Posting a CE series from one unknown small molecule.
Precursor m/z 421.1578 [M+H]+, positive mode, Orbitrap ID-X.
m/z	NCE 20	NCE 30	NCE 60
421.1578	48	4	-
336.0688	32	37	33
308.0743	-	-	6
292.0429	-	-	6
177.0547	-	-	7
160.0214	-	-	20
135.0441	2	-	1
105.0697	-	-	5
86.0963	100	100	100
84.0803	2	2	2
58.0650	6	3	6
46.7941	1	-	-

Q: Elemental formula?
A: C24H24N2O3S
Q: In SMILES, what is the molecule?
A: CCc1cc2c(=O)c(-c3nc4ccccc4s3)coc2c(CN2CCCCC2)c1O
Q: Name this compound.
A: SZL P1-41
